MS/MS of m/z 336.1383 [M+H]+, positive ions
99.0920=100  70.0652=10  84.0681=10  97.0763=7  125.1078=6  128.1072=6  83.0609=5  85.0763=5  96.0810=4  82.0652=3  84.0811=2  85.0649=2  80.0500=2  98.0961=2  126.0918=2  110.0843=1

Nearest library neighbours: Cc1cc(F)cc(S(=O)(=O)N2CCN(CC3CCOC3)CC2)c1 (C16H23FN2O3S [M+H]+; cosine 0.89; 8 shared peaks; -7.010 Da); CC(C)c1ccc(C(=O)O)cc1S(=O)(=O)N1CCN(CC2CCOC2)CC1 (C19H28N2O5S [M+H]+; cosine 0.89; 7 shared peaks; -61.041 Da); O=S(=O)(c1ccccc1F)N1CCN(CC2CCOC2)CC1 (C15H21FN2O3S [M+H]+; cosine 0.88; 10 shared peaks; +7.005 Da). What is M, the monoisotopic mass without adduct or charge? 335.1304. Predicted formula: C16H21N3O3S. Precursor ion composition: C16H22N3O3S+. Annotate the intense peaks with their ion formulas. 128.1072 C7H14NO+; 125.1078 C7H13N2+; 99.0920 C5H11N2+; 97.0763 C5H9N2+; 85.0763 C4H9N2+; 84.0681 C4H8N2+; 83.0609 C4H7N2+; 70.0652 C4H8N+. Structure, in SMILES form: N#Cc1ccccc1S(=O)(=O)N1CCN(CC2CCCO2)CC1. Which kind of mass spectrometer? Bruker timsTOF Pro 2. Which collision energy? 60 eV. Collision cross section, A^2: 178.8.
